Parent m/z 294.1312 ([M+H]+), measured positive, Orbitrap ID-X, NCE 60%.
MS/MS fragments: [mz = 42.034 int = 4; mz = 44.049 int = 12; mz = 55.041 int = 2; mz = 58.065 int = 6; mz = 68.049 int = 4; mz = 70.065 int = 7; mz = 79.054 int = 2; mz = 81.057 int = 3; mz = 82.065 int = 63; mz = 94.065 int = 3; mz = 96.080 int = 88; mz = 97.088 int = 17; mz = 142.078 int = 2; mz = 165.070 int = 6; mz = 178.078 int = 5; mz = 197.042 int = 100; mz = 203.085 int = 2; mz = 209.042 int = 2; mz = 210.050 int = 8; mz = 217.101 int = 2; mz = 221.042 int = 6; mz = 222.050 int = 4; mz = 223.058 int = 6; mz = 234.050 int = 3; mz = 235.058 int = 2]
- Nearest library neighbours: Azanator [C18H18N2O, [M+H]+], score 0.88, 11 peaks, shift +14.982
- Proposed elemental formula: C19H19NS
- Fragment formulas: 221.042 C15H9S+, 210.050 C14H10S+, 197.042 C13H9S+, 97.088 C6H11N+, 96.080 C6H10N+, 82.065 C5H8N+, 70.065 C4H8N+, 44.049 C2H6N+
- Functional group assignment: tertiary amine, benzene ring
- 2D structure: CN1CCC(=C2c3ccccc3Sc3ccccc32)CC1
- Compound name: pimethixene
